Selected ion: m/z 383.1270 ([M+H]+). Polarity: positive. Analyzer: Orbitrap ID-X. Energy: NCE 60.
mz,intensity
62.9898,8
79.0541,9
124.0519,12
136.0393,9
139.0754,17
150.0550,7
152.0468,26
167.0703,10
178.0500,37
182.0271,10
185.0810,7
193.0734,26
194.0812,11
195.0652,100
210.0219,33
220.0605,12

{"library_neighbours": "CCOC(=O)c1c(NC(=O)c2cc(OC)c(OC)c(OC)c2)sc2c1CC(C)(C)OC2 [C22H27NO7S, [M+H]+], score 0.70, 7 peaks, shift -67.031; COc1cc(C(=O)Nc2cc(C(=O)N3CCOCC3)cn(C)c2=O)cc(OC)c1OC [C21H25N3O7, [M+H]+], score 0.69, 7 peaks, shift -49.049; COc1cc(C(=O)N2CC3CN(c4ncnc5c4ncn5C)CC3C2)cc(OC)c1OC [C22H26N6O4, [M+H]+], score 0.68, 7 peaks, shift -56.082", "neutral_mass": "382.1199", "formula": "C17H22N2O6S", "name": "butyl {[5-(3,4,5-trimethoxyphenyl)-1,3,4-oxadiazol-2-yl]sulfanyl}acetate", "smiles": "C(C)CCOC(=O)CSc1nnc(-c2cc(OC)c(OC)c(OC)c2)o1"}
